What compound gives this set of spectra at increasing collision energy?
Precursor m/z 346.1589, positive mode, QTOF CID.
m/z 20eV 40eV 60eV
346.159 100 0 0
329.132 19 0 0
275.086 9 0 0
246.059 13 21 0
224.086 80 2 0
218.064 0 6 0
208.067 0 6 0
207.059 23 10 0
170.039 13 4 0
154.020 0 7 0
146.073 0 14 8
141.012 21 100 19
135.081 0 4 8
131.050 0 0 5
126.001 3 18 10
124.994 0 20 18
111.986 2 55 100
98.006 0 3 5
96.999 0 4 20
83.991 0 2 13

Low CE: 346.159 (C18H24N3O2S+) most intense. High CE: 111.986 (C4H2NOS+) most intense.
ADDUCT	[M+H]+
FORMULA	C18H23N3O2S
SMILES	Cc1ccc(OC2CCN(C(=O)c3csc(CN)n3)CC2)cc1C
